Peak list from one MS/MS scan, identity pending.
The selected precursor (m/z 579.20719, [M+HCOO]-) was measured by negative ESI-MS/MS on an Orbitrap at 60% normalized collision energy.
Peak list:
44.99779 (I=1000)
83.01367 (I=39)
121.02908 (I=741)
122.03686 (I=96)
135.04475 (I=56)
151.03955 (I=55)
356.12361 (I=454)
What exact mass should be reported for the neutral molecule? 534.2101. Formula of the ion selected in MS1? C28H35O13-. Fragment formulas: 356.12361 C20H20O6-; 151.03955 C8H7O3-; 135.04475 C8H7O2-; 122.03686 C7H6O2-; 121.02908 C7H5O2-; 83.01367 C4H3O2-; 44.99779 CHO2-. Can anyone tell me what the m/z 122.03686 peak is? C7H6O2-. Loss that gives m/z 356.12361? C8H15O7. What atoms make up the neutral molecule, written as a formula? C27H34O11. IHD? 11. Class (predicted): Lignans, neolignans and related compounds / Lignan glycosides. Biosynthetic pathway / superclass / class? Shikimates and Phenylpropanoids / Lignans. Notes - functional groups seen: alcohol; methoxy; glycoside; benzene ring. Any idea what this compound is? Phillyrin. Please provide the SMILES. COc1ccc(C2OCC3C(c4ccc(OC5OC(CO)C(O)C(O)C5O)c(OC)c4)OCC23)cc1OC.
